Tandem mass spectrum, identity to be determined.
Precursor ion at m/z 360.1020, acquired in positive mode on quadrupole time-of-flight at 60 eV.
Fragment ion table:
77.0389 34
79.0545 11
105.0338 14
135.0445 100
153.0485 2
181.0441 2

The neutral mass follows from [M+H]+ as 360.1020 - 1.0073 = 359.0947 Da.
Accurate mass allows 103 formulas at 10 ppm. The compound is C17H17N3O4S (+2.1 ppm, 11 rings plus double bonds).
MS2 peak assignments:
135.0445 C8H7O2+, loss of C9H11N3O2S; methylenedioxybenzyl or methoxybenzoyl
105.0338 C7H5O+, loss of C10H13N3O3S
79.0545 C6H7+, loss of C11H11N3O4S
77.0389 C6H5+, loss of C11H13N3O4S; phenyl
It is N-[(1,3-dioxaindan-5-yl)methyl]-2-[2-(2-oxopyrrolidin-1-yl)-1,3-thiazol-4-yl]acetamide, C17H17N3O4S; SMILES string c1(N2CCCC2=O)nc(CC(=O)NCc2ccc3c(c2)OCO3)cs1.
